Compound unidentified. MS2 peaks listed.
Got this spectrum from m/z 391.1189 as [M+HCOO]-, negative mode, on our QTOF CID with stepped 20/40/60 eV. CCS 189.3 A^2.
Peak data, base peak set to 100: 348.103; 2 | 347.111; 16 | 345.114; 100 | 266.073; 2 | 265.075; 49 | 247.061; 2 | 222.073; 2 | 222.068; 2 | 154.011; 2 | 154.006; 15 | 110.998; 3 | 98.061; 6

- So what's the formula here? C17H19ClN4O2
- Putative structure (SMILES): c1(C(=O)N2CCCC(C(=O)NCc3ncc[nH]3)C2)ccc(Cl)cc1
